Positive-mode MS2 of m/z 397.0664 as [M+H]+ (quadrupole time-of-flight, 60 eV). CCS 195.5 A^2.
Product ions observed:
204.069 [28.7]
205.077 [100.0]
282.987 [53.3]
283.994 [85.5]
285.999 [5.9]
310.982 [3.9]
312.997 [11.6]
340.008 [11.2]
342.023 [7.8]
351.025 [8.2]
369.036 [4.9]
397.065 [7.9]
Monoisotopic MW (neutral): 396.0586
Precursor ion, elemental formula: C19H18BrN4O+
Main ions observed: 312.997 C15H10BrN2O+; 283.994 C14H9BrN2+; 282.987 C14H8BrN2+; 205.077 C14H9N2+; 204.069 C14H8N2+
State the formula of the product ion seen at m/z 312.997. C15H10BrN2O+
Assign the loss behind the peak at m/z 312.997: C4H8N2
Elemental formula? C19H17BrN4O
RDBE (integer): 13
Detected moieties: amide; primary amine; benzene ring; pyridine; pyrrolidine; aryl bromide
What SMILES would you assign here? NC1CCN(C(=O)c2cc(-c3ccncc3)nc3ccc(Br)cc23)C1
